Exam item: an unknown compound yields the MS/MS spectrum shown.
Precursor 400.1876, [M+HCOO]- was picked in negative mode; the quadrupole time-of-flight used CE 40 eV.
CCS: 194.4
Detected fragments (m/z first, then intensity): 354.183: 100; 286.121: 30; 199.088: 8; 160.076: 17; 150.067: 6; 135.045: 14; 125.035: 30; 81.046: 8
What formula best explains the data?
C20H25N3O3
SMILES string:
Cc1cc(C(=O)N2CCOC(c3cccc(O)c3)C2)nn1C(C)C1CC1
